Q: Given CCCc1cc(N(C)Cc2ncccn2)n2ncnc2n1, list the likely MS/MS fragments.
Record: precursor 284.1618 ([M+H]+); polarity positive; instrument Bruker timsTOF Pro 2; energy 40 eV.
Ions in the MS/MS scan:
MAJOR: 163.086,163.099,173.083,176.094,190.109,212.094,242.141,284.163
